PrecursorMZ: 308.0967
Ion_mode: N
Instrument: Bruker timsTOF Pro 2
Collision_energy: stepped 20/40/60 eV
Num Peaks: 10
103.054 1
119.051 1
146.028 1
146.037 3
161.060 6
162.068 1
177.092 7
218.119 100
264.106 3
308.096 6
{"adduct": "[M-H]-", "formula": "C15H19NO4S", "fragments": "264.106 C14H18NO2S-; 218.119 C13H16NO2-; 161.060 C10H9O2-", "rdbe": "7", "name": "3-[3-(3-methoxyphenyl)propanamido]thiolane-3-carboxylic acid", "smiles": "N(C(=O)CCc1cccc(OC)c1)C1(C(=O)O)CCSC1"}
